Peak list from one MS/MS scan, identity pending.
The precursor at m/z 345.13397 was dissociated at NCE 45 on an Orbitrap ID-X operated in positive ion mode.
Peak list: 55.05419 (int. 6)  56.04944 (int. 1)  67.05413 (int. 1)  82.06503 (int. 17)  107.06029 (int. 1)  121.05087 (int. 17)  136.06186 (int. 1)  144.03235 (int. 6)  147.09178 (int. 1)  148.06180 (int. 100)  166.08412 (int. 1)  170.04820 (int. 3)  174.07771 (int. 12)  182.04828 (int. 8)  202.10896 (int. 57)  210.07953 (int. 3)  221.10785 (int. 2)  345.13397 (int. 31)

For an [M+H]+ ion, the uncharged species has mass 345.13397 - 1.0073 = 344.1267 Da.
For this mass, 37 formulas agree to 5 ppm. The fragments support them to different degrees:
C12H20N6O4S +0.1 ppm, 100%
C15H17ClN8 +0.6 ppm, 100%
C10H14F2N10O2 -0.7 ppm, 97%
C11H18FN8O2P -2.2 ppm, 100%
C12H18ClFN8O -2.7 ppm, 100%
Result: C15H17ClN8 (+0.6 ppm, RDBE 11). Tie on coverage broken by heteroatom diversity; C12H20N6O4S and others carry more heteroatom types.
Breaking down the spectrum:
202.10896 C10H12N5+, loss of C5H6ClN3
182.04828 C8H9ClN3+, loss of C7H9N5
174.07771 C8H8N5+, loss of C7H10ClN3
148.06180 C6H6N5+, loss of C9H12ClN3
144.03235 C5H7ClN3+, loss of C10H11N5
121.05087 C5H5N4+, loss of C10H13ClN4
82.06503 C5H8N+, loss of C10H10ClN7
55.05419 C4H7+, loss of C11H11ClN8
Possible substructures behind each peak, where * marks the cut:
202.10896 *C1CCN(c2ccc3nncn3n2)CC1
144.03235 *N(C)c1ncc(Cl)cn1
121.05087 *c1ccc2nncn2n1
82.06503 *C1CCN(*)CC1
Annotation: CN(c1ncc(Cl)cn1)C1CCN(c2ccc3nncn3n2)CC1, C15H17ClN8
